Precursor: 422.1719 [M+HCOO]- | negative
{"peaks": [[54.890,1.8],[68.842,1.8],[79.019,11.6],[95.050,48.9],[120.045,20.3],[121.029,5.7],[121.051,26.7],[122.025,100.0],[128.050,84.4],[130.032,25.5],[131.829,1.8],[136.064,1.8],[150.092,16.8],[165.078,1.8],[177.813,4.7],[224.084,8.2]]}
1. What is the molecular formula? C22H23N3O3
2. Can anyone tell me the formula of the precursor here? C23H24N3O5-
3. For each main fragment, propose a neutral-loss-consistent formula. 224.084 C13H10N3O-; 150.092 C9H12NO-; 128.050 C9H6N-; 122.025 C6H4NO2-; 121.029 C7H5O2-; 120.045 C7H6NO-; 95.050 C6H7O-; 79.019 C5H3O-
4. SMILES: c1ccc2c(C(=O)N3CCC(NC(=O)c4cc(C)oc4C)CC3)ccnc2c1
5. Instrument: Bruker timsTOF Pro 2
6. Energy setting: 60 eV
7. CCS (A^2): 208.2
